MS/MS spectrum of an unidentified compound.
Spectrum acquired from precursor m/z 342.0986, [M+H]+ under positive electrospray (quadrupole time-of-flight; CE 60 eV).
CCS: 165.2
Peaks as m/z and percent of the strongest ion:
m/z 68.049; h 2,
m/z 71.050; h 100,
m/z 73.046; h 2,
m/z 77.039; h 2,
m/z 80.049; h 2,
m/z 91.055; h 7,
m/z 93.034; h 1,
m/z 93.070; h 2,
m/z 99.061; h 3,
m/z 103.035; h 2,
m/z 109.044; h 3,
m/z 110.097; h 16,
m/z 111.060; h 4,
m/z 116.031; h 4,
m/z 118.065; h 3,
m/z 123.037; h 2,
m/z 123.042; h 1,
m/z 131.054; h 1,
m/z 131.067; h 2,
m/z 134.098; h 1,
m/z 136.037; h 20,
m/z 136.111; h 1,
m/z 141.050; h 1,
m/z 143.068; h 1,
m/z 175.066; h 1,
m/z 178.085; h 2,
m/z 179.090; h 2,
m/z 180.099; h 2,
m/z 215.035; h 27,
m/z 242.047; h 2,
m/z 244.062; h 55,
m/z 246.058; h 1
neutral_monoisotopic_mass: 341.0909. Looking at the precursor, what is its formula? C13H19F3NO4S+. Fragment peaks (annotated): 244.062 C8H13F3NO2S+; 215.035 C7H10F3O2S+; 136.037 C5H5F3N+; 116.031 C5H4F2N+; 110.097 C7H12N+; 71.050 C4H7O+. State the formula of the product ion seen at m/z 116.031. C5H4F2N+. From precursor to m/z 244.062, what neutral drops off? C5H6O2. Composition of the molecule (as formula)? C13H18F3NO4S. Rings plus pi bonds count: 4. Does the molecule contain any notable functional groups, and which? amide, pyrrolidine, trifluoromethyl. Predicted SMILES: FC(F)(F)C12CCCS(=O)(=O)C1CN(C(=O)C1CCCO1)C2.
